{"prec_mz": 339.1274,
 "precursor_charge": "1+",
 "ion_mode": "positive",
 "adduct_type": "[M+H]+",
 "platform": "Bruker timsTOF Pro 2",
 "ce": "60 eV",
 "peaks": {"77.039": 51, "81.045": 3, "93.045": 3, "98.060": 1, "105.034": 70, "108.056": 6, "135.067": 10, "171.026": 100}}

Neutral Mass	338.1190
Candidate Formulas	C15H16F2N4O3 (+3.2 ppm), C15H16F6N2 (-4.9 ppm), C17H23ClN2OS (-5.4 ppm), C13H24FN2O3PS (-8.3 ppm), C8H21F3N6OS2 (+9.1 ppm); 68 CHNOPSFCl formulas within 10 ppm
Formula	C15H16F2N4O3
Smiles	COC1CC(c2ncn[nH]2)N(Cc2ccc3c(c2)OC(F)(F)O3)C1
